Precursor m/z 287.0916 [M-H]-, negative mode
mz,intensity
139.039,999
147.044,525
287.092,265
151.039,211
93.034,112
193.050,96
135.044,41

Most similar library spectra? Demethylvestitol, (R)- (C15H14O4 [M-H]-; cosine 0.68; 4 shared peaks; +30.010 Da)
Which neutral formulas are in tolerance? C7H15F3N6OS (+3.0 ppm), C16H16O5 (-3.1 ppm), C7H18FN4O5P (-3.5 ppm), C10H21ClO7 (+4.5 ppm); 18 CHNOPSFCl formulas within 5 ppm
Formula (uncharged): C16H16O5
Label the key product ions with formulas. 193.050 C10H9O4-; 151.039 C8H7O3-; 147.044 C9H7O2-; 139.039 C7H7O3-; 135.044 C8H7O2-; 93.034 C6H5O-
Compound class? Linear 1,3-diarylpropanoids
Biosynthetic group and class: Shikimates and Phenylpropanoids > Flavonoids > Chalcones
Structure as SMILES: c1c(O)cc(O)c(CCC(=O)c2ccc(O)cc2)c1OC
Proper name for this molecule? Loureirin D
It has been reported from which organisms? Dracaena cochinchinensis
Instrument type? Orbitrap ID-X
Energy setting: NCE 20
